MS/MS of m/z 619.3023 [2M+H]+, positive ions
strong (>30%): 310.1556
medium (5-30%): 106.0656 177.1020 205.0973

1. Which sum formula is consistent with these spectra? C18H19N3O2
2. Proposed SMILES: c1cc(CNC(=O)C2CC(=O)N(c3ccccc3)C2)cnc1C
3. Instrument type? Bruker timsTOF Pro 2
4. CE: 20/40/60 eV combined
5. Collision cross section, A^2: 225.0
